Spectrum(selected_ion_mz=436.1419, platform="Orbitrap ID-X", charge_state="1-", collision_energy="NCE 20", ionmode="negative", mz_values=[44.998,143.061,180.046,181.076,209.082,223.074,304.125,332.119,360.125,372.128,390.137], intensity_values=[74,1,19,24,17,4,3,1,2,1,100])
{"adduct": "[M+HCOO]-", "formula": "C21H18FN5O2", "smiles": "Cc1c(C(=O)NC(CO)c2ccc(F)cc2)nnn1-c1cccc2cnccc12"}
